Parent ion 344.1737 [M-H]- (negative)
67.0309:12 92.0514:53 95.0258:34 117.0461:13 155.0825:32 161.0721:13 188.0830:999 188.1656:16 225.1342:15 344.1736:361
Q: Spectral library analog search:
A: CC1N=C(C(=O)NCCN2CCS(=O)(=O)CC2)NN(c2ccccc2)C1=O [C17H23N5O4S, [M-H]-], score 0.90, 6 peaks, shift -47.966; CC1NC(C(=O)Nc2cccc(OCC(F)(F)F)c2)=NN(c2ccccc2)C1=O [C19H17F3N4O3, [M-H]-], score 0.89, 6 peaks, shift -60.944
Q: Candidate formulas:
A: C12H26F3N5OS (-0.1 ppm), C10H29ClN7O2P (+0.3 ppm), C17H23N5O3 (+2.6 ppm), C17H31NO2S2 (+3.9 ppm), C16H27NO7 (+6.4 ppm); 37 CHNOPSFCl formulas within 10 ppm
Q: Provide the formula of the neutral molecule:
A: C17H23N5O3
Q: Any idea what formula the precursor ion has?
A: C17H22N5O3-
Q: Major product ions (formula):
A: 188.0830 C10H10N3O-; 155.0825 C7H11N2O2-; 95.0258 C4H3N2O-; 92.0514 C6H6N-
Q: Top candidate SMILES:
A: N1C(C(=O)NCC(=O)NC(C)(C)C)=NN(c2ccccc2)C(=O)C1C
Q: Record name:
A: N-tert-butyl-2-[(5-methyl-6-oxo-1-phenyl-1,4,5,6-tetrahydro-1,2,4-triazin-3-yl)formamido]acetamide
Q: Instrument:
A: Bruker timsTOF Pro 2
Q: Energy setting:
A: 20 eV
Q: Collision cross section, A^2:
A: 189.1
